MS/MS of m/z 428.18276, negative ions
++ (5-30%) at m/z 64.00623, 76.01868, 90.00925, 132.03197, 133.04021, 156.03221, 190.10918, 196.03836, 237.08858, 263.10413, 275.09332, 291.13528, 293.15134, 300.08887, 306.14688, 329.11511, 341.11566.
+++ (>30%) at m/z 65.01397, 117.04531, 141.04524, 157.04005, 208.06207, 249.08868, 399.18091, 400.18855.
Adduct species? [M-H]-. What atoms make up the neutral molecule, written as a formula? C23H23N7O2. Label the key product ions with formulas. 400.18855 C22H22N7O-, 399.18091 C22H21N7O-, 329.11511 C18H13N6O-, 306.14688 C16H16N7-, 291.13528 C16H15N6-, 263.10413 C14H11N6-, 249.08868 C13H9N6-, 208.06207 C11H6N5-. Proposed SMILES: CN1CCN(c2nc(Nc3ccc4c(c3)OCO4)c3cnn(-c4ccccc4)c3n2)CC1. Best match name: N-(2H-1,3-benzodioxol-5-yl)-6-(4-methylpiperazin-1-yl)-1-phenyl-1H-pyrazolo[3,4-d]pyrimidin-4-amine. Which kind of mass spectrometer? Orbitrap ID-X. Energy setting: NCE 60.
